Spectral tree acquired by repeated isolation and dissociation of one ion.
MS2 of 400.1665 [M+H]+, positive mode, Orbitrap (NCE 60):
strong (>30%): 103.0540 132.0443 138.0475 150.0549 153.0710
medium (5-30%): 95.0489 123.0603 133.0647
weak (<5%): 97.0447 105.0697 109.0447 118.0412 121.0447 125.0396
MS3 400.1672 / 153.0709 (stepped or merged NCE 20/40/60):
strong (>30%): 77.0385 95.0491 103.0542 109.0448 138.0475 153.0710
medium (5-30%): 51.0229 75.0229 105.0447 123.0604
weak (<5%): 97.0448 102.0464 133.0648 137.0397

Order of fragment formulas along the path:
C21H23FN3O4+, minus C12H13N3O3 gives C9H10FO+
- Elemental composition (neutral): C21H22FN3O4
- Translate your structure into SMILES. c1(C(C)NC(=O)Cn2c(=O)n(CC)c(=O)c3ccccc32)cc(F)ccc1OC
